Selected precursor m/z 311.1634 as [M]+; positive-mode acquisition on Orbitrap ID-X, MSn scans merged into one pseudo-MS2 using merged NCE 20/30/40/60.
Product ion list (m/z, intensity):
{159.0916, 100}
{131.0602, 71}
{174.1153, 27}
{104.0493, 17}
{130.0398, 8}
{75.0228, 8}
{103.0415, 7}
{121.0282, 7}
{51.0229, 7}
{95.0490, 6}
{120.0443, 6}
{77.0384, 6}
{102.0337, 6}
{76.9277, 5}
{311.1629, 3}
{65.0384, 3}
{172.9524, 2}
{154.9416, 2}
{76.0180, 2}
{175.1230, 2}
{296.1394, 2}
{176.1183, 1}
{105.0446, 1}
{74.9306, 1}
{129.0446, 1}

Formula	C18H21N3O2
Groups	amide; phenol; aniline nitrogen; benzene ring
Smiles	CCN(CC)c1ccc(C=NNC(=O)c2ccc(O)cc2)cc1
